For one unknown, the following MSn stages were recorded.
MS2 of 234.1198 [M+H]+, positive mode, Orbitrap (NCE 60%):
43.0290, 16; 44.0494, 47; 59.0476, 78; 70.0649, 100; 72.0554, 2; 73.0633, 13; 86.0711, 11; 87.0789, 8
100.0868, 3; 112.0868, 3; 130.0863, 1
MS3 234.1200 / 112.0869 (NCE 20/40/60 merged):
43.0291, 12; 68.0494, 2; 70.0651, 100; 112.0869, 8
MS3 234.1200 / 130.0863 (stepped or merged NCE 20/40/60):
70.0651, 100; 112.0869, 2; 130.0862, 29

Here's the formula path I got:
C7H16N5O4+, minus C2H6N2O4 gives C5H10N3+
C7H16N5O4+, minus CH4N4O2 gives C6H12NO2+
- Elemental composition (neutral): C7H15N5O4
- Predicted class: Amino acids, peptides, and analogues
- In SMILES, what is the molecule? COC(=O)C(N)CCCN=C(N)N[N+](=O)[O-]
